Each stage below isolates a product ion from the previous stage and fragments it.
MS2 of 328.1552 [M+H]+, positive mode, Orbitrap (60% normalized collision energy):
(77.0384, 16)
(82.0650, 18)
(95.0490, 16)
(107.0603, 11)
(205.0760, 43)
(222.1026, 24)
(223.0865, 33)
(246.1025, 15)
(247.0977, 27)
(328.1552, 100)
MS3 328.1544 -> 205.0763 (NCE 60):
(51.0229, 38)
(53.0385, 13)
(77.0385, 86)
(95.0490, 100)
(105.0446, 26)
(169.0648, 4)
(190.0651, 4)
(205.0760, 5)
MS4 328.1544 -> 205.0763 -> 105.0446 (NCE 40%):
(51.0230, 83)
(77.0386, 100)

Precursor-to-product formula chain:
C20H18N5+ -(C6H9N3)-> C14H9N2+ -(C8H4)-> C6H5N2+
Q: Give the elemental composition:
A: C20H17N5
Q: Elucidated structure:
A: c1(Nc2nc(-c3ccccc3)c3ccccc3n2)nc(C)cc(C)n1
